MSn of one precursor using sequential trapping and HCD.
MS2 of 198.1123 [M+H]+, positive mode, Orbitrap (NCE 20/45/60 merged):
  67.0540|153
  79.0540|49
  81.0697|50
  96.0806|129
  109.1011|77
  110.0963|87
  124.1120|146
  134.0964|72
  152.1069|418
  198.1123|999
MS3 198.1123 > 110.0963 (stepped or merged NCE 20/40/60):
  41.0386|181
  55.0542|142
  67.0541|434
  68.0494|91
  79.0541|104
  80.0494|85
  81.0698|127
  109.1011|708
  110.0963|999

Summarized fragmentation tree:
C10H16NO3+ -(C3H4O3)-> C7H12N+
Based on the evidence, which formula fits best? C10H15NO3
Which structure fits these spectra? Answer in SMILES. O=C1CCCCC2(C(=O)O)CCCN12
